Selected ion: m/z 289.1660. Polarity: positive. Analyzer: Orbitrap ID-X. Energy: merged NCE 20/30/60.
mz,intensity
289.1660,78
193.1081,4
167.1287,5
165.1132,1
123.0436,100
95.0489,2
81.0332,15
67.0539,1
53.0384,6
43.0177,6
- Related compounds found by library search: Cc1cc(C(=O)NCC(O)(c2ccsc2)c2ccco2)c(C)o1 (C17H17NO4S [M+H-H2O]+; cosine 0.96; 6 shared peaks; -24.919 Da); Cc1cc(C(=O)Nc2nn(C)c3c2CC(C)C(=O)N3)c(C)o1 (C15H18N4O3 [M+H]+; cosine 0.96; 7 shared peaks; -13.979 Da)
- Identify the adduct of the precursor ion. [M+H]+
- Predicted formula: C15H20N4O2
- What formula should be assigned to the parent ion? C15H21N4O2+
- Rings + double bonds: 8
- Functional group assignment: amide, piperazine, furan, imidazole
- Report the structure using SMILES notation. Cc1cc(C(=O)N2CCN(c3nccn3C)CC2)c(C)o1
